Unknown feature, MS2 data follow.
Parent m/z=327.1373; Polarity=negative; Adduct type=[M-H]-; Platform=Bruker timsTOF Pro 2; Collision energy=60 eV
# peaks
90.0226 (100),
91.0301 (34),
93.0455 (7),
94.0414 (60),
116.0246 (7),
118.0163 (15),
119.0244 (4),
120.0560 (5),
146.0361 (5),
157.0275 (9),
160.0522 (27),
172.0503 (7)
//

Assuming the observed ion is [M-H]-, M is 327.1373 + 1.0073 = 328.1446 Da.
The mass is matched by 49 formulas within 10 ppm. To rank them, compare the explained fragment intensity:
C16H17FN6O -0.6 ppm, 100%
C18H21ClN4 -2.7 ppm, 100%
C19H16N6 +2.8 ppm, 100%
Candidates C16H17FN6O and C19H16N6 share identical fragment coverage; final call C16H17FN6O (-0.6 ppm, RDBE 11).
Product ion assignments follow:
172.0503 C9H6N3O-, loss of C7H10FN3
160.0522 C8H6N3O-, loss of C8H10FN3
146.0361 C7H4N3O-, loss of C9H12FN3
120.0560 C6H6N3-, loss of C10H10FN3O
119.0244 C6H3N2O-, loss of C10H13FN4
116.0246 C6H2N3-, loss of C10H14FN3O
94.0414 C4H4N3-, loss of C12H12FN3O
93.0455 C5H5N2-, loss of C11H11FN4O
91.0301 C5H3N2-, loss of C11H13FN4O
Cleaved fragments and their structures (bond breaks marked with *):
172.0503 *C(*)CN(C)C(=O)c1c[nH]c(C#N)c1
160.0522 *CN(C)C(=O)c1c[nH]c(C#N)c1
146.0361 *N(C)C(=O)c1c[nH]c(C#N)c1
119.0244 *C(=O)c1c[nH]c(C#N)c1
The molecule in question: 5-cyano-N-{[(2S,4S)-4-fluoro-1-(pyrimidin-4-yl)pyrrolidin-2-yl]methyl}-N-methyl-1H-pyrrole-3-carboxamide (C16H17FN6O), SMILES CN(CC1CC(F)CN1c1ccncn1)C(=O)c1c[nH]c(C#N)c1.
